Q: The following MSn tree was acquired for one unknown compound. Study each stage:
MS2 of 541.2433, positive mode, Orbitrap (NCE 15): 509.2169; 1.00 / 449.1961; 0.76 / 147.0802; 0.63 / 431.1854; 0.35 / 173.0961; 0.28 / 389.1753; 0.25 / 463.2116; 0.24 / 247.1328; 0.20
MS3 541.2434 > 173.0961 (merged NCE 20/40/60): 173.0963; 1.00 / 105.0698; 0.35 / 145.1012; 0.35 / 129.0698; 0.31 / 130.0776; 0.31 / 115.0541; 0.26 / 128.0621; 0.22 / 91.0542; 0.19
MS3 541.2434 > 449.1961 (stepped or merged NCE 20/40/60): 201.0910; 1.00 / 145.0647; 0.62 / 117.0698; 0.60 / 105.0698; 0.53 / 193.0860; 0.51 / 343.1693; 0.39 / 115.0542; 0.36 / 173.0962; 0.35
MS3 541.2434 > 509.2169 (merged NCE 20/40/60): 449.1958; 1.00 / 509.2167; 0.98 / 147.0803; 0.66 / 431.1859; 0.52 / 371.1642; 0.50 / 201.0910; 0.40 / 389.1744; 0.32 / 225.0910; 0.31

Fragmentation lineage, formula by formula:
C30H37O9+ -(C18H24O8)-> C12H13O+
C30H37O9+ -(C3H8O3)-> C27H29O6+
C30H37O9+ -(CH4O)-> C29H33O8+
Q: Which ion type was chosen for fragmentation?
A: [M+H]+
Q: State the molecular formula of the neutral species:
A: C30H36O9
Q: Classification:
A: Prenol lipids / Triterpenoids
Q: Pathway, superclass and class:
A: Terpenoids / Triterpenoids
Q: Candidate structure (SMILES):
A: CC(=O)OC1C2OC3CC(c4ccoc4)C(C)=C3C2(C)C(CC(=O)OC)C2(C)C(=O)C=CC(C)(C(=O)OC)C12
Q: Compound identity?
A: Nimbin
